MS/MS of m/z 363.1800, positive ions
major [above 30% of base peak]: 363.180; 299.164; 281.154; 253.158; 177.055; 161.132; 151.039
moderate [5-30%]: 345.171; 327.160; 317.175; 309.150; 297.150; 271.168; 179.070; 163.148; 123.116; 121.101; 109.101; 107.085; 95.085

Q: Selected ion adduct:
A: [M+H]+
Q: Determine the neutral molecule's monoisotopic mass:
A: 362.1729
Q: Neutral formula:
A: C20H26O6
Q: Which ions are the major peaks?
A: 299.164 C19H23O3+, 281.154 C19H21O2+, 253.158 C18H21O+, 177.055 C10H9O3+, 151.039 C8H7O3+
Q: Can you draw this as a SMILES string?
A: C=C1C(=O)C23C(=O)OC4CCC(C)(C)C5C(O)OCC45C2CCC1C3O
Q: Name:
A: Enmein, 13-deoxy-19-hydroxy-, (19R)-
Q: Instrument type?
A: Orbitrap ID-X
Q: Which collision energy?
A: NCE 30
